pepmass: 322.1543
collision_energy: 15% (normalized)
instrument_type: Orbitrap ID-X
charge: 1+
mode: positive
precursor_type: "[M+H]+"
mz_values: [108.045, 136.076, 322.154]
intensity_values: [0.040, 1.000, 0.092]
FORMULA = C19H19N3O2
SMILES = COc1ccc(CCC(=O)NN=Cc2c[nH]c3ccccc23)cc1
